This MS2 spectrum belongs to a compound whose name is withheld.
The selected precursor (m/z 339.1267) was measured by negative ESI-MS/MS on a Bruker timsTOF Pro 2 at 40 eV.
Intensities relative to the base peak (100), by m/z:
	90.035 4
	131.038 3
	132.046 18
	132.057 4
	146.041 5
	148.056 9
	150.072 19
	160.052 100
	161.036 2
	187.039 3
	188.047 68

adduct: [M-H]-
formula: C18H17FN4O2
groups: amide; benzene ring; pyrazole; pyrimidine; aryl fluoride
smiles: Cc1[nH]c2ccnn2c(=O)c1CC(=O)N1CCCc2ccc(F)cc21
